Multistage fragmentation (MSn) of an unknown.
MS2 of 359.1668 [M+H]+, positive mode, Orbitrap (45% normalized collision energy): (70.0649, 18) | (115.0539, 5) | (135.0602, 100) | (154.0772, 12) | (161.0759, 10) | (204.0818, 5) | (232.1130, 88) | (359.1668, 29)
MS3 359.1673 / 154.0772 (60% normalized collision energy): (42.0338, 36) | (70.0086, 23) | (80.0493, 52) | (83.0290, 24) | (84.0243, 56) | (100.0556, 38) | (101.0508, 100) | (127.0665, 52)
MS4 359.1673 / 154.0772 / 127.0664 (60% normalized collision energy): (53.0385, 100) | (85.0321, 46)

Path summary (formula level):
C19H21F2N4O+, minus C12H12FNO gives C7H9FN3+, minus CHN gives C6H8FN2+
Formula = C19H20F2N4O
Smiles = Cc1ncnc(N2CCN(C(=O)C3(c4ccc(F)cc4)CC3)CC2)c1F
